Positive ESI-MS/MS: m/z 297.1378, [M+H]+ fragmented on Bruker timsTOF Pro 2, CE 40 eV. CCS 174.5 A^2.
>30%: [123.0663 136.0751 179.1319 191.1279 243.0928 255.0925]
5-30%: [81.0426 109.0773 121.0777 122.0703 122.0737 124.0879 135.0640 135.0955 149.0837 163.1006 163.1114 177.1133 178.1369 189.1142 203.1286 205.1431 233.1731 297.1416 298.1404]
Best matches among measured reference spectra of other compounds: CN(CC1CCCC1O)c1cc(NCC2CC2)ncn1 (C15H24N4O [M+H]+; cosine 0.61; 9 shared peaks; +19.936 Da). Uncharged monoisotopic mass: 296.1307. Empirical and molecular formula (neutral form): C13H20N4O2S. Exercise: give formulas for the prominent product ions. 233.1731 C13H21N4+, 205.1431 C11H17N4+, 203.1286 C11H15N4+, 191.1279 C10H15N4+, 189.1142 C10H13N4+, 177.1133 C9H13N4+, 123.0663 C5H7N4+, 122.0703 C6H8N3+. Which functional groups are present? sulfone, pyrimidine. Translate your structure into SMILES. CC1CN(c2cc(NCC3CC3)ncn2)CCS1(=O)=O.
